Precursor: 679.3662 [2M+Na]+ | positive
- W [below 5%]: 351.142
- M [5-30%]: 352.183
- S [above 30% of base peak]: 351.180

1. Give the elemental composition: C18H24N4O2
2. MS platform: Bruker timsTOF Pro 2
3. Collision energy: 40 eV
4. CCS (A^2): 253.9
